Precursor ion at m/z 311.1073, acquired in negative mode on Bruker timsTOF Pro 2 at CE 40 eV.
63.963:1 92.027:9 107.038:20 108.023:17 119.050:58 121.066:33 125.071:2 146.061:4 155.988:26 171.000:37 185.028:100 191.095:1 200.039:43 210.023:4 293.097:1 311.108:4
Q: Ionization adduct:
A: [M-H]-
Q: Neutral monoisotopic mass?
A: 312.1144
Q: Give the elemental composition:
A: C14H20N2O4S
Q: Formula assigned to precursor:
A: C14H19N2O4S-
Q: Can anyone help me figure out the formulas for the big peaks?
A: 200.039 C8H10NO3S-; 185.028 C8H9O3S-; 171.000 C6H5NO3S-; 121.066 C8H9O-; 119.050 C8H7O-
Q: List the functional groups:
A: amide, sulfonamide, benzene ring
Q: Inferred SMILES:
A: CCOc1ccc(S(=O)(=O)NC2CCCC2C(N)=O)cc1
